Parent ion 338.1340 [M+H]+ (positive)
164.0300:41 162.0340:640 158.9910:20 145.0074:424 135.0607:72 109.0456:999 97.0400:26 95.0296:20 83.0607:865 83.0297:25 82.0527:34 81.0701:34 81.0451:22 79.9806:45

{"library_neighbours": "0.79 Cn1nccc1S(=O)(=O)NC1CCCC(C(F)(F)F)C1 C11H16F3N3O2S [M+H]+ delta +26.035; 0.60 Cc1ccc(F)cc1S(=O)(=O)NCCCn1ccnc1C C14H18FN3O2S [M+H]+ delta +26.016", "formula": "C16H20FN3O2S", "fragments": "145.0074 C4H5N2O2S+, 109.0456 C7H6F+, 83.0607 C4H7N2+", "groups": "sulfonamide, benzene ring, pyrazole, aryl fluoride", "smiles": "Cn1cc(S(=O)(=O)NCC2(c3ccc(F)cc3)CCCC2)cn1", "instrument": "Bruker timsTOF Pro 2", "collision_energy": "40 eV", "ccs": "174.2"}
